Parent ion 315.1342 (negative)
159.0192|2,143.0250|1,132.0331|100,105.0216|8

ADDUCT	[M-H]-
NEUTRAL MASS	316.1423
CANDIDATE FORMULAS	C12H20F4N2O3 (+1.5 ppm), C17H20N2O4 (-2.6 ppm), C14H21FN2O5 (-6.2 ppm), C10H17F5N6 (-6.4 ppm), C11H26FN2O3PS (+9.2 ppm); 44 CHNOPSFCl formulas within 10 ppm
FORMULA	C17H20N2O4
GROUPS	carboxylic acid, amide, methoxy, nitrile, benzene ring
SMILES	COc1ccc(C#N)cc1NC(=O)CC1(C(=O)O)CCCCC1
INSTRUMENT	Bruker timsTOF Pro 2
COLLISION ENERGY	60 eV
CCS	252.2
